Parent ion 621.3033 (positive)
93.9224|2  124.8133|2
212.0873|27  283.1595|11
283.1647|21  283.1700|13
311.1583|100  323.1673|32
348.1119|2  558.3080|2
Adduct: [2M+H]+
Formula: C16H20F2N2O2
Rdbe: 7
Groups: amide; lactam; benzene ring; piperazine; aryl fluoride
Smiles: Fc1ccc(F)c(CCC(=O)N2CCNC(=O)C2C(C)C)c1
Name: 4-[3-(2,5-difluorophenyl)propanoyl]-3-(propan-2-yl)piperazin-2-one
Instrument: Bruker timsTOF Pro 2
Collision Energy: 40 eV
Ccs: 230.7
